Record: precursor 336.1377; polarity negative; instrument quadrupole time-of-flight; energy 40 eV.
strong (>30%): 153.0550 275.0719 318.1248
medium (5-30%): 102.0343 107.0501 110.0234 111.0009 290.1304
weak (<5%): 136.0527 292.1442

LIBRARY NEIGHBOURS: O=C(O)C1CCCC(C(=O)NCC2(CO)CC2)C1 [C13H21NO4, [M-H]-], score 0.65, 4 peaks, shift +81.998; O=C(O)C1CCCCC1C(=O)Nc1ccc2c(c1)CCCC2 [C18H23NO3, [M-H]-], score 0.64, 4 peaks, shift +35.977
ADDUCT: [M-H]-
CANDIDATE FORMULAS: C18H24ClNO3 (+1.5 ppm), C24H19NO (-5.0 ppm), C9H23N9OS2 (-5.1 ppm), C15H23F3NO2P (+9.3 ppm); 49 CHNOPSFCl formulas within 10 ppm
FORMULA: C18H24ClNO3
FRAGMENTS: 318.1248 C18H21ClNO2-, 292.1442 C17H23ClNO-, 290.1304 C17H21ClNO-, 153.0550 C8H9O3-, 111.0009 C6H4Cl-, 107.0501 C7H7O-, 102.0343 C7H4N-
NEUTRAL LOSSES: H2O (water) to 318.1248; CO2 (carbon dioxide) to 292.1442; CH2O2 (formic acid (or H2O + CO)) to 290.1304
SMILES: CC(C)C(NC(=O)C1CCC(C(=O)O)CC1)c1ccc(Cl)cc1
